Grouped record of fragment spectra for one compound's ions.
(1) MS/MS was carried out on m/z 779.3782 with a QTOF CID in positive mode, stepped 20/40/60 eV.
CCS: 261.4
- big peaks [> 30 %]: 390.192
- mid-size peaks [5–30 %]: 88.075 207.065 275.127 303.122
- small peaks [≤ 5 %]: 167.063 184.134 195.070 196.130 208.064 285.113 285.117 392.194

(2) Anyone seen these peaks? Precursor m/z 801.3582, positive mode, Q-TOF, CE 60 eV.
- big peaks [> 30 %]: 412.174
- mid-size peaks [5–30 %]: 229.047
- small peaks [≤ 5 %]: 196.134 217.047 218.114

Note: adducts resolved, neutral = 389.1855 from 779.3782 as [2M+H]+, 389.1845 from 801.3582 as [2M+Na]+.
formula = C21H27NO6
fragments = from the [2M+Na]+ precursor, 412.174 C21H27NNaO6+; 229.047 C11H10NaO4+
smiles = COc1c(C)c2c(c(O)c1CC=C(C)CCC(=O)N1CCOCC1)C(=O)OC2
name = 7-hydroxy-5-methoxy-4-methyl-6-[3-methyl-6-(morpholin-4-yl)-6-oxohex-2-en-1-yl]-1,3-dihydro-2-benzofuran-1-one
